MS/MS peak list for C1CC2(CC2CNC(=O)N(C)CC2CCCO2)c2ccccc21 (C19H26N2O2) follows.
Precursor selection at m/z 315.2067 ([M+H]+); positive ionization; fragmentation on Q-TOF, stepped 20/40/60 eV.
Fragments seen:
- 67.0545/3 = C5H7+
- 70.0654/5 = C4H8N+
- 85.0650/15 = C5H9O+
- 98.0969/9 = C6H12N+
- 114.0919/4 = C6H12NO+
- 116.1075/100 = C6H14NO+
- 129.0705/6 = C10H9+
- 142.0860/9 = C7H12NO2+
- 315.2071/11 = C19H27N2O2+
CCS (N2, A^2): 172.3
